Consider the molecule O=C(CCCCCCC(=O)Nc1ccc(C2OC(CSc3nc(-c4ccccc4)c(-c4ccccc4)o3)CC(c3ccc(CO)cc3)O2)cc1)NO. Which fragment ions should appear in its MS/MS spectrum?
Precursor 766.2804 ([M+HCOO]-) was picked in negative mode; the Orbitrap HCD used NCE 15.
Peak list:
[80.0285,26] [236.0711,41] [252.0486,35] [291.1343,289] [720.2738,1000]
